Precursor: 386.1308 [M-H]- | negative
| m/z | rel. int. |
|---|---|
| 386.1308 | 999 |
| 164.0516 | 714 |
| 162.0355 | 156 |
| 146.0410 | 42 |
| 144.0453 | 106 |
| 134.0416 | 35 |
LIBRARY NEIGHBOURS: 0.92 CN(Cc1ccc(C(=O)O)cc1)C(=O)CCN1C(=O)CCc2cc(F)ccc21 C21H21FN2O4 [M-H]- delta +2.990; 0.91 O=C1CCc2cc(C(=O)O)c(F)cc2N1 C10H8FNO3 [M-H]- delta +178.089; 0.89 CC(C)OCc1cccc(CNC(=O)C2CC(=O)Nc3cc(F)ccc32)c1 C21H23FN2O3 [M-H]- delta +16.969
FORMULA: C20H19F2N3O3
FRAGMENTS: 164.0516 C9H7FNO-; 146.0410 C9H5FN-; 144.0453 C9H6NO-
SMILES: O=C1CCc2cc(C(=O)Nc3cc(F)cc(N4CCOCC4)c3)c(F)cc2N1
INSTRUMENT: Bruker timsTOF Pro 2
COLLISION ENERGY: stepped 20/40/60 eV
CCS: 215.3
